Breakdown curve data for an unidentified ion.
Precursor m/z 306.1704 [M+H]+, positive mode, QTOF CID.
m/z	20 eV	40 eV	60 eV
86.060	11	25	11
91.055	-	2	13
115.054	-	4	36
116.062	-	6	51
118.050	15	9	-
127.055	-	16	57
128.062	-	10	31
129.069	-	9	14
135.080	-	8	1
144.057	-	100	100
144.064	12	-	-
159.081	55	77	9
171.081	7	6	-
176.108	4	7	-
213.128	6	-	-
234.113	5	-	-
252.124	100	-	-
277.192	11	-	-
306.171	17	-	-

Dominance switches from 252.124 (C13H18NO4+) to 144.057 (C10H8O+) across the collision energy range.
Question: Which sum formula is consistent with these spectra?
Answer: C17H23NO4
Question: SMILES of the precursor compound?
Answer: COc1cccc(C2CC(O)CN2C(=O)COCC2CC2)c1
